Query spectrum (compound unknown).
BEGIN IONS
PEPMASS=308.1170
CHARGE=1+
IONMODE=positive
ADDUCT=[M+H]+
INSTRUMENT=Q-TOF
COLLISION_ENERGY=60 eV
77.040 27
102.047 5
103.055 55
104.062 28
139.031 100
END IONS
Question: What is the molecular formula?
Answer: C15H18ClN3O2
Question: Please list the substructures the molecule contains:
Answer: lactam; tertiary amine; benzene ring; piperazine; aryl chloride
Question: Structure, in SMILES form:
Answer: C1CN2C(=O)C(=O)NCC2CN1Cc1ccc(Cl)cc1C
